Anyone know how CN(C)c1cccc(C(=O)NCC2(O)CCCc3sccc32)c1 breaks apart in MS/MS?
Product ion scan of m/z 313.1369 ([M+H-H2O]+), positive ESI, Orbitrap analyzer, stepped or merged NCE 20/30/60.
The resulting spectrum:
Small peaks (below 5%): 91.054 93.070 105.057 296.111 | Mid-size peaks (5-30%): 42.034 79.054 138.091 175.087 313.137 | Big peaks (above 30% of base peak): 120.080 148.076
